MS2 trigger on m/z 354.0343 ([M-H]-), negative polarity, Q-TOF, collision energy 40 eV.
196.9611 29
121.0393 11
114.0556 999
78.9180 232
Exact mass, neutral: 355.0419
Molecular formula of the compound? C15H18BrNO4
Give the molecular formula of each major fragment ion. 114.0556 C5H8NO2-, 78.9180 Br-
Substructure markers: 78.9180 = bromide
Sum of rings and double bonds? 7
What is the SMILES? COc1ccc(CCC(=O)N2CCCC2C(=O)O)cc1Br
